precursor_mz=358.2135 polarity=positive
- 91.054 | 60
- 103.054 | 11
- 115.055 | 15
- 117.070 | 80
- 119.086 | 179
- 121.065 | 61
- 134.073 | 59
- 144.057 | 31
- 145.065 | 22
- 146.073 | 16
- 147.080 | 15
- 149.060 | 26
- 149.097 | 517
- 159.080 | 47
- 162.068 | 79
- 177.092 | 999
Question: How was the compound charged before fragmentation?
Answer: [M+H]+
Question: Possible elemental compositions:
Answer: C17H34ClF2NS (-1.8 ppm), C12H29ClFN7O2 (+1.9 ppm), C20H27N3O3 (+2.7 ppm), C15H27F4N3O2 (+6.4 ppm), C10H31N9OS2 (-8.6 ppm); 41 CHNOPSFCl formulas within 10 ppm
Question: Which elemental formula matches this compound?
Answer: C20H27N3O3
Question: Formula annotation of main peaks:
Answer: 177.092 C11H13O2+, 149.097 C10H13O+, 119.086 C9H11+
Question: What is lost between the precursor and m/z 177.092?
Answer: C9H15N3O
Question: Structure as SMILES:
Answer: O1c2c(CNC3CCOC3c3nccn3CC)cc(OC)cc2CC1C
Question: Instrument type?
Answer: Bruker timsTOF Pro 2
Question: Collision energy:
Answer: 40 eV
Question: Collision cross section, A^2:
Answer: 184.2
